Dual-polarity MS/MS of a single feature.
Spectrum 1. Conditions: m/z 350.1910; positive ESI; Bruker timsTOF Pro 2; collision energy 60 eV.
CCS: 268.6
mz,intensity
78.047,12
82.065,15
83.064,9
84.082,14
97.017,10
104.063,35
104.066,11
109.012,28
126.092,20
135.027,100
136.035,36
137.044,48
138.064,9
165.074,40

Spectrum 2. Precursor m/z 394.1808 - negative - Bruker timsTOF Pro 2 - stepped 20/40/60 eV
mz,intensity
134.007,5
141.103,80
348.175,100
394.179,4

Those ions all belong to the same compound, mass 349.1837 from 350.1910 as [M+H]+, 349.1826 from 394.1808 as [M+HCOO]-.
{"formula": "C18H27N3O2S", "fragments": "from the [M+HCOO]- precursor, 348.175 C18H26N3O2S-, 141.103 C7H13N2O-", "smiles": "CCSc1ccc(C(C)NC(=O)N2CCC(CC(N)=O)CC2)cc1"}
